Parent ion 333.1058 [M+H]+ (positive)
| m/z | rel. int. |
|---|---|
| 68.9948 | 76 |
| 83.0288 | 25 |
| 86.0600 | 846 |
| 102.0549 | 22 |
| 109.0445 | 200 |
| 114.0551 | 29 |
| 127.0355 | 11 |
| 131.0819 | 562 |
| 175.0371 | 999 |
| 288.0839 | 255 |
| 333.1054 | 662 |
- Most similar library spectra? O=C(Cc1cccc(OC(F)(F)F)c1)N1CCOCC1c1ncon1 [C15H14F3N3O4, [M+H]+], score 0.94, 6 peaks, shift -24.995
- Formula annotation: C14H15F3N2O4
- Losses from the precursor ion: CH3NO (formamide (or NH3 + CO)) to 288.0839
- 2D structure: NC(=O)C1CN(C(=O)Cc2ccc(OC(F)(F)F)cc2)CCO1
- Instrument: Bruker timsTOF Pro 2
- Which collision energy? stepped 20/40/60 eV
- CCS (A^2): 168.1
